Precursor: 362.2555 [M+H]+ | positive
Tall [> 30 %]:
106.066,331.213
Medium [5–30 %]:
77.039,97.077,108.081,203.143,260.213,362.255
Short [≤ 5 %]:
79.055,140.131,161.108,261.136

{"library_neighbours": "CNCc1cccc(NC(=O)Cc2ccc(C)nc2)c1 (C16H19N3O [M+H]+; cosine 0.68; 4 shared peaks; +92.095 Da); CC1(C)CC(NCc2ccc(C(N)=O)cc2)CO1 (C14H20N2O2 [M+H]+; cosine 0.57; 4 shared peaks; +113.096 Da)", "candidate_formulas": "C19H31N5O2 (+1.2 ppm), C16H32FN5O3 (-1.9 ppm), C19H39NOS2 (+2.5 ppm); 14 CHNOPSFCl formulas within 10 ppm", "formula": "C19H31N5O2", "precursor_ion": "C19H32N5O2+", "fragments": "331.213 C18H27N4O2+, 260.213 C16H26N3+, 106.066 C7H8N+", "smiles": "CCC(C)C1CN(Cc2ccc(C)nc2)CCN1CC(=O)NC(=O)NC", "instrument": "Bruker timsTOF Pro 2", "collision_energy": "stepped 20/40/60 eV", "ccs": "186.7"}
